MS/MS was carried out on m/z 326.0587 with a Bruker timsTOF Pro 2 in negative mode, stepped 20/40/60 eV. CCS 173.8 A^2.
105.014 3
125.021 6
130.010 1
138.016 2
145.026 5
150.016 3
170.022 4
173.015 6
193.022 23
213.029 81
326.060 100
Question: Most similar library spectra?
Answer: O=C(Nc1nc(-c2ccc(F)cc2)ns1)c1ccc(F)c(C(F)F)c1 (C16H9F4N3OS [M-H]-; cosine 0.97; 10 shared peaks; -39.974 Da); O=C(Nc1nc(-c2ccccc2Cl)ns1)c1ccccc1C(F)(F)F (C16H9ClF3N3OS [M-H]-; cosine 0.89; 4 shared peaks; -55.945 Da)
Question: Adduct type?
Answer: [M-H]-
Question: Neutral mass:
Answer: 327.0653
Question: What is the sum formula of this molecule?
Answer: C14H12F3N3OS
Question: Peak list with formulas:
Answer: 170.022 C8H3F3N-, 125.021 C7H3F2-
Question: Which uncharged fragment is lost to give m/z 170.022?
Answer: C6H8N2OS
Question: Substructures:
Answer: amide; benzene ring; aryl fluoride
Question: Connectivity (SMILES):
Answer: CC1(c2nsc(NC(=O)c3ccc(C(F)F)c(F)c3)n2)CC1
